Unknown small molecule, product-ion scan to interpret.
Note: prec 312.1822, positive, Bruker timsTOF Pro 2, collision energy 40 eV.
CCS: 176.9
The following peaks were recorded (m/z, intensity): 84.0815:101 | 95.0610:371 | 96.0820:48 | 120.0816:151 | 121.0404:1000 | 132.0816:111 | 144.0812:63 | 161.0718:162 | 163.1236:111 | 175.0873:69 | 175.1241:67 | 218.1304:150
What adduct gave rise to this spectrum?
[M+H]+
Which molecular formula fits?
C17H21N5O
Structure, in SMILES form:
CN1CCC(CNC(=O)Nc2ccncc2)C1c1cccnc1
